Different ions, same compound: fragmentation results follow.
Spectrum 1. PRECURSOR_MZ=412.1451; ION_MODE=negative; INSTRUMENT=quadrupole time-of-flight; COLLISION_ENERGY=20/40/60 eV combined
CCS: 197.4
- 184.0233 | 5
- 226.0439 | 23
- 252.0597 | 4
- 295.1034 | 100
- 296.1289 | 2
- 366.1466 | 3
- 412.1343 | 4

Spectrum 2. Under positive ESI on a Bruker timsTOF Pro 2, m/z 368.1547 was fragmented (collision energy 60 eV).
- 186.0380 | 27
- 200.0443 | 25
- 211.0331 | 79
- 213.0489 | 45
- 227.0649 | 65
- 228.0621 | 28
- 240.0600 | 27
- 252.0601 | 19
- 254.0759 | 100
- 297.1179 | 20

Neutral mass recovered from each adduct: 367.1469 from 412.1451 as [M+HCOO]-; 367.1474 from 368.1547 as [M+H]+.
Formula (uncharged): C19H21N5OS. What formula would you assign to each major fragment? from the [M+H]+ precursor, 254.0759 C14H12N3S+; 240.0600 C13H10N3S+; 228.0621 C12H10N3S+; 213.0489 C12H9N2S+; 211.0331 C12H7N2S+. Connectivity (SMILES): C1CN(C(=O)NCC)CCN1c1ncnc2sc(-c3ccccc3)cc12.
